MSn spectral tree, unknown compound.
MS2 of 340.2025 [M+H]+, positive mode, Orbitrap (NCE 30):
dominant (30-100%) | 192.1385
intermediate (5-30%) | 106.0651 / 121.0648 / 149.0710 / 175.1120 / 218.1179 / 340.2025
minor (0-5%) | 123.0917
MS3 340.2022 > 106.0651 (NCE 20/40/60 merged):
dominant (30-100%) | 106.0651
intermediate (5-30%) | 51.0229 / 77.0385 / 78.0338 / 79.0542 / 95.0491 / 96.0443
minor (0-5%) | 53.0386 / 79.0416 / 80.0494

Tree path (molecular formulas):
C20H26N3O2+ -(C13H18N2O2)-> C7H8N+
FORMULA: C20H25N3O2
SMILES: N1(C(=O)NCCc2cccnc2)CCCC1Cc1ccccc1OC
